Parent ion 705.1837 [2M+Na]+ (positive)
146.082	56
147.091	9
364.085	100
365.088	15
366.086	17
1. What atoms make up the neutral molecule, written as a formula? C15H20ClN3O2S
2. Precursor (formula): C30H40Cl2N6NaO4S2+
3. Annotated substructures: aniline nitrogen, sulfonamide, benzene ring, imidazole, aryl chloride
4. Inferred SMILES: Cc1ccc(N(C)S(=O)(=O)c2cn(CC(C)C)cn2)cc1Cl
5. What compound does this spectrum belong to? N-(3-chloro-4-methylphenyl)-N-methyl-1-(2-methylpropyl)-1H-imidazole-4-sulfonamide
6. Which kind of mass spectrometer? Bruker timsTOF Pro 2
7. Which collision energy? 60 eV
8. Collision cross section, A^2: 251.7
